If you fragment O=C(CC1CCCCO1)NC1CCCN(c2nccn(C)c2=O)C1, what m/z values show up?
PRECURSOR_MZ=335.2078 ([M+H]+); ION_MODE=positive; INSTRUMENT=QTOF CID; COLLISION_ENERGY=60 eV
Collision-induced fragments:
67.054 / 12 "C5H7+", 80.049 / 9 "C5H6N+", 83.060 / 8 "C4H7N2+", 84.081 / 12 "C5H10N+", 85.065 / 26 "C5H9O+", 109.040 / 11 "C5H5N2O+", 111.055 / 27 "C5H7N2O+", 126.066 / 12 "C5H8N3O+", 136.087 / 8 "C7H10N3+", 138.067 / 56 "C6H8N3O+", 148.061 / 9, 150.067 / 15 "C7H8N3O+", 151.087 / 8 "C8H11N2O+", 163.084 / 14, 164.082 / 100 "C8H10N3O+", 192.114 / 43 "C10H14N3O+"
Collision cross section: 180.0
